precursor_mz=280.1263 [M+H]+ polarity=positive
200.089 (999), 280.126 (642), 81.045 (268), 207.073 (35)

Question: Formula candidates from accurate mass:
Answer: C14H15F2N3O (+2.5 ppm), C13H20ClF2NO (-4.0 ppm), C7H12F3N9 (+8.1 ppm); 19 CHNOPSFCl formulas within 10 ppm
Question: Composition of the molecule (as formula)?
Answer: C14H15F2N3O
Question: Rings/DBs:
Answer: 8
Question: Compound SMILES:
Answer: Fc1ccc(C2CN(Cc3c[nH]cn3)CCO2)c(F)c1
Question: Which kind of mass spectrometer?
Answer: Bruker timsTOF Pro 2
Question: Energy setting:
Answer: 20 eV
Question: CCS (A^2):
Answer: 161.1
